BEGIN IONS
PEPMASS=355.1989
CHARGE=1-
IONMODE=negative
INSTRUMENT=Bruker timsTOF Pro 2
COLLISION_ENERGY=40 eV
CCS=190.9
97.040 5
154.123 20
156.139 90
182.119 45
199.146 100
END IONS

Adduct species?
[M+HCOO]-
Uncharged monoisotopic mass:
310.2005
Composition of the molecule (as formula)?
C15H26N4O3
Q: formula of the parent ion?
C16H27N4O5-
Unsaturation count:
5
Present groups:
alcohol, urea
Can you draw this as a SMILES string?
Cc1noc(CCNC(=O)NC(C)(CO)C2CCCCC2)n1
